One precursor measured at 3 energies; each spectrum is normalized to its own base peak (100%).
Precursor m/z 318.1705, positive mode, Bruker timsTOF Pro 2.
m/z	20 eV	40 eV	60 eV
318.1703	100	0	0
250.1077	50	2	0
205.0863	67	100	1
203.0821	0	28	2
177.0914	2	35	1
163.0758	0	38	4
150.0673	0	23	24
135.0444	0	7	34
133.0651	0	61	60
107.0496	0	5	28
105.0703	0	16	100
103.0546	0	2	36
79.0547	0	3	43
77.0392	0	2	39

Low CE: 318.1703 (C18H24NO4+) most intense. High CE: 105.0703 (C8H9+) most intense.
ADDUCT	[M+H]+
FRAGMENTS	250.1077 C13H16NO4+, 205.0863 C12H13O3+, 177.0914 C11H13O2+, 163.0758 C10H11O2+, 150.0673 C9H10O2+, 135.0444 C8H7O2+, 133.0651 C9H9O+, 107.0496 C7H7O+
FORMULA	C18H23NO4
SMILES	CC1(C)CC(=O)Oc2ccc(OCC(=O)NC3CCCC3)cc21
NAME	N-cyclopentyl-2-[(4,4-dimethyl-2-oxo-3,4-dihydro-2H-1-benzopyran-6-yl)oxy]acetamide
